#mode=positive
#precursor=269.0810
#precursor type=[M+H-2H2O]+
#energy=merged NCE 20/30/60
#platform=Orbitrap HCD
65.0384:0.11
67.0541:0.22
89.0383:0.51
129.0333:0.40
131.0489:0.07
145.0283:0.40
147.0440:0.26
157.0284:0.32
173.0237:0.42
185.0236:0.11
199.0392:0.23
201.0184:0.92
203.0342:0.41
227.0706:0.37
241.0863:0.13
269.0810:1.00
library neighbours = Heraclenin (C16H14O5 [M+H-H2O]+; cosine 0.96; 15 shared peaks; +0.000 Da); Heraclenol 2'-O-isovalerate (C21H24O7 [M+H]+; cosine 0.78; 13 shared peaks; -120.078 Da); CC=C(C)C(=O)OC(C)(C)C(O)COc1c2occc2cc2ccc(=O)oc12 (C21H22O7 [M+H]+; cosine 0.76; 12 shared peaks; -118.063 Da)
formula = C16H16O6
precursor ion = C16H13O4+
class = Phenylpropanoids and polyketides > Coumarins and derivatives > Furanocoumarins
np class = Shikimates and Phenylpropanoids; Coumarins
name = Heraclenol
smiles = CC(C)(O)C(O)COc1c2occc2cc2ccc(=O)oc12
reported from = Skimmia laureola, Rhadinothamnus rudis, Metrodorea flavida and others
